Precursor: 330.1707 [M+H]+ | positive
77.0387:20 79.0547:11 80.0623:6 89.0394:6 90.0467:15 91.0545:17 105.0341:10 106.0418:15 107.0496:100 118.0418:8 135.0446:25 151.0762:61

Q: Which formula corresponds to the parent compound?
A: C19H23NO4
Q: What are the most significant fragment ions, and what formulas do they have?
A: 151.0762 C9H11O2+; 135.0446 C8H7O2+; 107.0496 C7H7O+; 106.0418 C7H6O+; 91.0545 C7H7+; 90.0467 C7H6+; 79.0547 C6H7+; 77.0387 C6H5+
Q: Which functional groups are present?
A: amide; methoxy; benzene ring
Q: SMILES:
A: CCC(Oc1ccccc1)C(=O)NCc1ccc(OC)c(OC)c1
Q: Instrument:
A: Bruker timsTOF Pro 2
Q: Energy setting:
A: 60 eV
Q: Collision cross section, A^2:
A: 184.0
